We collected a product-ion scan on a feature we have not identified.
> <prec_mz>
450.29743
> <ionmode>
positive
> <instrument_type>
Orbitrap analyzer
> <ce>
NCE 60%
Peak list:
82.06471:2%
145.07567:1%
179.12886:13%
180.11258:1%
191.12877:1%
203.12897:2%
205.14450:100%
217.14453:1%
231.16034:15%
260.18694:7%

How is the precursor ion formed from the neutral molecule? [M+H]+. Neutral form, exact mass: 449.2903. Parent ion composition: C25H36N7O+. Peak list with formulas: 231.16034 C13H19N4+; 205.14450 C11H17N4+; 179.12886 C9H15N4+. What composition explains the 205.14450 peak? C11H17N4+. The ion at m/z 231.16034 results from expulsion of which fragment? C12H17N3O. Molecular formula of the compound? C25H35N7O. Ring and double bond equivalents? 12. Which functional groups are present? amide, tertiary amine, aniline nitrogen, benzene ring, piperazine, pyrrolidine, pyrimidine. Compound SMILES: Cc1cc(N2CCCC2)nc(N2CCN(CC(=O)N3CCN(c4ccccc4)CC3)CC2)n1.
